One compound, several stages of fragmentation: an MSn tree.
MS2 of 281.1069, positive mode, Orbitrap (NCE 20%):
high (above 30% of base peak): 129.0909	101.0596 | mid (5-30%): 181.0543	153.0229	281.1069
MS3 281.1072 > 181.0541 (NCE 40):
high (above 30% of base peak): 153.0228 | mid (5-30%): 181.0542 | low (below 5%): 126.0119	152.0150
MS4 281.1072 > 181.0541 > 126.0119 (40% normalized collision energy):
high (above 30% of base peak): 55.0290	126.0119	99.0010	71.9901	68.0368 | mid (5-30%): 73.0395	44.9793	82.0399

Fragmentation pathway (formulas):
C12H17N4O2S+ -(C5H8O2)-> C7H9N4S+ -(C3H5N)-> C4H4N3S+
Question: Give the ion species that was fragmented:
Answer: [M+H]+
Question: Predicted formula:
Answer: C12H16N4O2S
Question: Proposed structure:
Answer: [nH]1c(SC(C)CCC(=O)OCC)nc2ncncc12
Question: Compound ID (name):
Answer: ethyl 4-(7H-purin-8-ylsulfanyl)pentanoate
